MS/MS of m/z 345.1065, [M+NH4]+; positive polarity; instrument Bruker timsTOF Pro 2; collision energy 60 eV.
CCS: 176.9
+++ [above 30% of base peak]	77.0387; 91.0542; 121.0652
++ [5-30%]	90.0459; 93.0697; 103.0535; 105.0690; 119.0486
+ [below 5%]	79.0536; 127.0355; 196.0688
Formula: C15H15F2NO3S
Smiles: Cc1cc(F)c(S(=O)(=O)NCc2cccc(CO)c2)cc1F
